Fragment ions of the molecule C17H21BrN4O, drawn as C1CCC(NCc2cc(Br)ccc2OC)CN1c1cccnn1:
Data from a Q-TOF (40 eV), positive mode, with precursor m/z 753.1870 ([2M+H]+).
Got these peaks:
162.101 (196), 163.099 (42), 198.976 (73), 377.097 (999)
Collision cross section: 236.0
